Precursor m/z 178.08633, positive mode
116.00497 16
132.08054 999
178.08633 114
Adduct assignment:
[M+H]+
Theoretical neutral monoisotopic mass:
177.0790
Empirical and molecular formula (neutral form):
C10H11NO2
Assigned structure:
O=C(O)C1CCNc2ccccc21
MS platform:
Orbitrap ID-X
Energy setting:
NCE 20
